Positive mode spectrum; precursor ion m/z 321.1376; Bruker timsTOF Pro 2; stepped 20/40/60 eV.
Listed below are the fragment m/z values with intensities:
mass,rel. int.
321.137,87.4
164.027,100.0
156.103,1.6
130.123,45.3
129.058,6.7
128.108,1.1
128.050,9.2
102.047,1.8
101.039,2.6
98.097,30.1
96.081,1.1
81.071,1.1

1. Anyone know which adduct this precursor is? [M+H]+
2. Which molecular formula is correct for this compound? C17H21ClN2O2
3. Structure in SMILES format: COCC1CCN(C(=O)Cc2c[nH]c3ccc(Cl)cc23)CC1
